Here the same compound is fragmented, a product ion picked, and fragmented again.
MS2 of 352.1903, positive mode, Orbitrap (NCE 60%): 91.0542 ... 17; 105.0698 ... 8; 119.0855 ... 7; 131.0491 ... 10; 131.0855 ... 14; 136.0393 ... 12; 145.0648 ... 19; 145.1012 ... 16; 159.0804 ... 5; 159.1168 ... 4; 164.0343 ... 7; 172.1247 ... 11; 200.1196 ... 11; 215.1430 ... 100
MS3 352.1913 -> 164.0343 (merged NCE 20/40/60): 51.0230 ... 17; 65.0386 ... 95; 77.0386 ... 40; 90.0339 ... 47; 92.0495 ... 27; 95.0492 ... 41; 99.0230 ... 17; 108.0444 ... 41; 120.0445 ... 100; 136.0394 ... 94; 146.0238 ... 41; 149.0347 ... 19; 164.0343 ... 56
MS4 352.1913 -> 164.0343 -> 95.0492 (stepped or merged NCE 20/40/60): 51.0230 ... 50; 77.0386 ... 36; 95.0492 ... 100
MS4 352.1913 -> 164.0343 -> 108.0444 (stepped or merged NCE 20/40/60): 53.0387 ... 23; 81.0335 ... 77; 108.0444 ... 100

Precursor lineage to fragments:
C22H26NO3+ -(C14H20)-> C8H6NO3+ -(C2O2)-> C6H6NO+
1. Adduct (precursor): [M+H]+
2. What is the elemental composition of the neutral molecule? C22H25NO3
3. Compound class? Benzenoids > Benzene and substituted derivatives > Anilides
4. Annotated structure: CC1(C)CCC(C)(C)c2cc(C(=O)Nc3ccc(C(=O)O)cc3)ccc21
